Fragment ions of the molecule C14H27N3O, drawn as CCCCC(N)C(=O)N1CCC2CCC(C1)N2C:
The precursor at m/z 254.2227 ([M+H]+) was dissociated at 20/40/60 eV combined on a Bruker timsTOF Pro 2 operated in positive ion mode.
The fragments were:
strong (>30%): 141.139 [C8H17N2+] 254.223 [C14H28N3O+]
medium (5-30%): 86.097 [C5H12N+] 96.082 [C6H10N+] 98.097 [C6H12N+] 113.108 [C6H13N2+] 236.213 [C14H26N3+]
weak (<5%): 112.113 [C7H14N+] 155.154 [C9H19N2+]
